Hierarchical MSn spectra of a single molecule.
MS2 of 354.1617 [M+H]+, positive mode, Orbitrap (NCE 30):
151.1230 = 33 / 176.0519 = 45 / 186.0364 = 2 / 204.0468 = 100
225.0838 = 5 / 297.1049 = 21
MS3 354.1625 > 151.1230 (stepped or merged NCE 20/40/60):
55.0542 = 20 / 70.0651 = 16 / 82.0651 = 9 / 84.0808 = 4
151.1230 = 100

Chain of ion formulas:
C17H22F2N3O3+ -(C8H7F2NO3)-> C9H15N2+
1. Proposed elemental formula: C17H21F2N3O3
2. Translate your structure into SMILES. O=C(NC1CC1)C1CCCN(C(=O)c2cccc(OCC(F)F)n2)C1
